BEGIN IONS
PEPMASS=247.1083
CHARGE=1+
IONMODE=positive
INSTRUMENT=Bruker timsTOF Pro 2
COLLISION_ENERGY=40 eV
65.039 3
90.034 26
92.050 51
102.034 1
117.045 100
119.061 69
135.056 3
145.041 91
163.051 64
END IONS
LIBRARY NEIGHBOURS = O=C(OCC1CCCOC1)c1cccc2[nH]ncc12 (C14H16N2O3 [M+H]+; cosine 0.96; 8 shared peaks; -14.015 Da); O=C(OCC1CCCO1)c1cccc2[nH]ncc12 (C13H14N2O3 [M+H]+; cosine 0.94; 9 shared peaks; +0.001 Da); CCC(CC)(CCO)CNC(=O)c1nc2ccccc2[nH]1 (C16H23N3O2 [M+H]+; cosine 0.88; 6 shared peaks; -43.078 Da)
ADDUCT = [M+H]+
FORMULA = C13H14N2O3
SMILES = O=C(OCC1CCOC1)c1cccc2[nH]ncc12
NAME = (oxolan-3-yl)methyl 1H-indazole-4-carboxylate
